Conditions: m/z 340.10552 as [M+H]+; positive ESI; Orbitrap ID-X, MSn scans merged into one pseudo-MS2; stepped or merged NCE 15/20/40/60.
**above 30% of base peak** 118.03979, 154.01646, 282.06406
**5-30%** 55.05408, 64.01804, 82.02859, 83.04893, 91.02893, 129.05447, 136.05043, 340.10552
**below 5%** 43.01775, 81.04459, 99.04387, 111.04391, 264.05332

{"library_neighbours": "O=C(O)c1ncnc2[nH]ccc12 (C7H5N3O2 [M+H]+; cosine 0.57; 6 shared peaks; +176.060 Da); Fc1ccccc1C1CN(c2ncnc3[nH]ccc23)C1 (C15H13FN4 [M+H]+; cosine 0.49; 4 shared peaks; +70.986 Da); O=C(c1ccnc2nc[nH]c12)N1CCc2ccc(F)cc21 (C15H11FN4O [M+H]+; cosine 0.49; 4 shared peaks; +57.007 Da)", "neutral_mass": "339.0986", "candidate_formulas": "C14H18N3O5P (-0.5 ppm), C15H18ClN3O4 (-1.0 ppm), C12H21NO8S (-1.6 ppm), C11H19FN3O6P (-3.9 ppm), C12H19ClFN3O5 (-4.4 ppm); 37 CHNOPSFCl formulas within 5 ppm", "formula": "C15H18ClN3O4", "fragments": "282.06406 C12H13ClN3O3+, 154.01646 C6H5ClN3+, 129.05447 C6H9O3+, 118.03979 C6H4N3+, 111.04391 C6H7O2+, 83.04893 C5H7O+, 55.05408 C4H7+", "rdbe": "8", "smiles": "c1(Cl)ncnc2c1ccn2C1OC(CO)C2(C)OC(C)(C)OC12"}
